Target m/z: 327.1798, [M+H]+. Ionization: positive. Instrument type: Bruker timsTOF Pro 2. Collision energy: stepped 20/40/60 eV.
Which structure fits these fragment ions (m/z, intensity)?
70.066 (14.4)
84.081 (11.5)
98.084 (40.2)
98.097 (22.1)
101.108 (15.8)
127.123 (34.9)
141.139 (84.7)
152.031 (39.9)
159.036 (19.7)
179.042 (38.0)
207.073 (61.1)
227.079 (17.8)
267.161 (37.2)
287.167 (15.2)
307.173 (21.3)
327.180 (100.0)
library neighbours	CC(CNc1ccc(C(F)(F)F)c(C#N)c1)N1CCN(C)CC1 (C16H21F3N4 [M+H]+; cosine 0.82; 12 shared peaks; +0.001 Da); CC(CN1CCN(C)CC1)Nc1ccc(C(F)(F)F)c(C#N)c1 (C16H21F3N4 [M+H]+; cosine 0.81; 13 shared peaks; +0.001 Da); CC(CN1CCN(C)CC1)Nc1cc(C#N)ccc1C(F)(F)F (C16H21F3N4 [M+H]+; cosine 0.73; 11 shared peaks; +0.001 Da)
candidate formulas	C17H26O6 (-1.3 ppm), C16H21F3N4 (+2.1 ppm), C15H31FO2S2 (-7.4 ppm); 31 CHNOPSFCl formulas within 10 ppm
formula	C16H21F3N4
smiles	CC(CNc1cc(C#N)ccc1C(F)(F)F)N1CCN(C)CC1
